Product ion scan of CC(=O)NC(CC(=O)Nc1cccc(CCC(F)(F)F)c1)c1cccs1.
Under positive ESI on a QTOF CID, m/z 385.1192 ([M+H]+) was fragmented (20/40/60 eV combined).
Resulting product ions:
ABUNDANT: 111.0267 [C6H7S+]	112.0231	137.0060 [C7H5OS+] | LESS ABUNDANT: 109.0451	154.0327 [C7H8NOS+]	196.0432 [C9H10NO2S+]	284.0718	326.0828 [C16H15F3NOS+]
